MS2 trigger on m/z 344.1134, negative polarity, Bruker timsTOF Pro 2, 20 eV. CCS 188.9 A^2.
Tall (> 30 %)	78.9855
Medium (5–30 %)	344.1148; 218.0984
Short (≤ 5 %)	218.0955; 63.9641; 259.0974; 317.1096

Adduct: [M-H]-
Candidate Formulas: C16H21F2NO3S (-1.0 ppm), C12H21F2NO8 (-8.2 ppm), C15H24Cl2F3N (-9.0 ppm); 68 CHNOPSFCl formulas within 10 ppm
Formula: C16H21F2NO3S
Precursor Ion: C16H20F2NO3S-
Smiles: CS(=O)(=O)CCC(=O)NC(c1ccc(F)cc1F)C1CCCC1
Name: N-[cyclopentyl(2,4-difluorophenyl)methyl]-3-methanesulfonylpropanamide
